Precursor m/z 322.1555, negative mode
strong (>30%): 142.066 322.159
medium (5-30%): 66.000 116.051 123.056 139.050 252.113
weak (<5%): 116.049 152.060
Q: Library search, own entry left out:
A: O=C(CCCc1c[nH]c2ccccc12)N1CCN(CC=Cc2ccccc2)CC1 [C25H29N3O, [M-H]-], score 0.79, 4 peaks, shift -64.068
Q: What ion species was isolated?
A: [M-H]-
Q: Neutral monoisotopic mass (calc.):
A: 323.1634
Q: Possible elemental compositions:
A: C19H21N3O2 (-1.9 ppm), C12H21N9S (-4.0 ppm), C12H26FN5S2 (+4.4 ppm), C13H26ClN3O4 (+4.9 ppm), C11H22FN5O5 (+7.1 ppm); 27 CHNOPSFCl formulas within 10 ppm
Q: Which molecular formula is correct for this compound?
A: C19H21N3O2
Q: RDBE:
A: 11
Q: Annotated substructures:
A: amide, benzene ring, indole, piperidine
Q: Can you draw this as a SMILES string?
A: Cc1noc(C)c1C(=O)N1CCC(c2c[nH]c3ccccc23)CC1
Q: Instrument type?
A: Bruker timsTOF Pro 2
Q: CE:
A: stepped 20/40/60 eV
Q: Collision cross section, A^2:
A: 184.2
